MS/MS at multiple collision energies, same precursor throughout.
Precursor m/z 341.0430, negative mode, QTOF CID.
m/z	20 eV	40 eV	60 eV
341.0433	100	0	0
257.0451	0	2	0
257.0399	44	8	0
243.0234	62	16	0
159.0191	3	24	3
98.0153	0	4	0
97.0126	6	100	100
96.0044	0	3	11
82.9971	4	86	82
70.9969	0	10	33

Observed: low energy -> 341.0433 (C17H13N2O2S2-) base peak; high energy -> 97.0126 (C5H5S-) base peak.
{"adduct": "[M-H]-", "fragments": "257.0399 C13H9N2O2S-, 243.0234 C12H7N2O2S-, 159.0191 C8H3N2O2-, 97.0126 C5H5S-, 96.0044 C5H4S-, 82.9971 C4H3S-", "formula": "C17H14N2O2S2", "smiles": "Cc1ccsc1C(=O)Nc1ccc(NC(=O)c2cccs2)cc1"}
